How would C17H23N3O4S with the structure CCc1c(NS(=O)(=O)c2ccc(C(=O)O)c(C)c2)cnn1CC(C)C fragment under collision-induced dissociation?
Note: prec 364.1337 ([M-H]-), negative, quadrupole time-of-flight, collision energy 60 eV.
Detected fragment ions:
MZ = 90.0468, rel_int = 100 / MZ = 107.0489, rel_int = 70
MZ = 135.0454, rel_int = 83 / MZ = 135.9980, rel_int = 2
MZ = 151.0401, rel_int = 45 / MZ = 154.0045, rel_int = 7
MZ = 154.0104, rel_int = 12 / MZ = 155.0076, rel_int = 6
MZ = 155.0177, rel_int = 24 / MZ = 198.0346, rel_int = 3
MZ = 199.0042, rel_int = 10
Collision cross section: 199.6
